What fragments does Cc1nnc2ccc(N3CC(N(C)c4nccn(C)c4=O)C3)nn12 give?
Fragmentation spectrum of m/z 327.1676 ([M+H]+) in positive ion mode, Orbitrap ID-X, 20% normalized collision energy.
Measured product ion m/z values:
strong (>30%): 164.082 [C8H10N3O+] 188.093 [C9H10N5+] 327.167 [C15H19N8O+]
medium (5-30%): 178.097 [C9H12N3O+]
